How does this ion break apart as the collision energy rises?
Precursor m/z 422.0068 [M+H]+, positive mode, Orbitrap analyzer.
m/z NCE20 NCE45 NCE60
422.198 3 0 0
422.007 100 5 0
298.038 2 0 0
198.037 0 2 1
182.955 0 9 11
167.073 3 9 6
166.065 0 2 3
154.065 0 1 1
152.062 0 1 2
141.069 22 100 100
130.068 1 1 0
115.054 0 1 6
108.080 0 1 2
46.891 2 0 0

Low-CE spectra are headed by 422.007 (C19H13BrN5S+); high-CE spectra are headed by 141.069 (C11H9+).
Question: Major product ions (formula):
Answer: 141.069 C11H9+
Question: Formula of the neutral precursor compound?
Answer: C19H12BrN5S
Question: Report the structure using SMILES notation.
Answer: Brc1cncc(-c2nnc3sc(Cc4cccc5ccccc45)nn23)c1
Question: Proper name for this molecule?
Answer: 3-(5-bromo-3-pyridinyl)-6-(1-naphthylmethyl)[1,2,4]triazolo[3,4-b][1,3,4]thiadiazole
